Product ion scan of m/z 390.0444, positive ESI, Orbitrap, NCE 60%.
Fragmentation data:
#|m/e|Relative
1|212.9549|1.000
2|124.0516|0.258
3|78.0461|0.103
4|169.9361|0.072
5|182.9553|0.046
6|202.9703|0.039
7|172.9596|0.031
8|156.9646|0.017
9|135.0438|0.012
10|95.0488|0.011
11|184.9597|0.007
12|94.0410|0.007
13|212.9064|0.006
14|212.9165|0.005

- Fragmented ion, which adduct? [M+H]+
- Which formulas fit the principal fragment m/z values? 212.9549 C8H6BrO2+, 172.9596 C6H6BrO+, 169.9361 C6H3BrO+, 78.0461 C6H6+
- m/z 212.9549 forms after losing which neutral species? C9H11N3O
- Composition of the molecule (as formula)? C17H16BrN3O3
- Anyone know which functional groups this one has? amide; methoxy; benzene ring; furan; pyrazole; aryl bromide
- What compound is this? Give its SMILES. COc1ccc(Br)c(C(=O)NCC(c2ccco2)n2cccn2)c1
